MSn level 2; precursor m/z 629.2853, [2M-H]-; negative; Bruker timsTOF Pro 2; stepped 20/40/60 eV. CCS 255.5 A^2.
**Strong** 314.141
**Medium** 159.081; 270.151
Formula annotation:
C18H21NO4
Precursor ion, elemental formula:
C36H41N2O8-
Determine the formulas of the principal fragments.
314.141 C18H20NO4-; 270.151 C17H20NO2-; 159.081 C11H11O-
Key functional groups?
carboxylic acid, amide, benzene ring, piperidine, furan
Q: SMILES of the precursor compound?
CC(C)c1ccc2occ(C(=O)N3CCC(C(=O)O)CC3)c2c1
